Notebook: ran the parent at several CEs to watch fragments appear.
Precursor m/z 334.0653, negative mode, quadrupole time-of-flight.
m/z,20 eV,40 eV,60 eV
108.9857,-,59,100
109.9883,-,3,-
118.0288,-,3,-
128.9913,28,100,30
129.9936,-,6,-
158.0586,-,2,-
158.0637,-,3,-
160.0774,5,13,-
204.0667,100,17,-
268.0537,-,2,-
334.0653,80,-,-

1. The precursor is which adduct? [M-H]-
2. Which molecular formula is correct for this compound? C17H15ClFNO3
3. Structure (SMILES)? CC(Cc1ccc(NC(=O)c2ccc(Cl)cc2F)cc1)C(=O)O
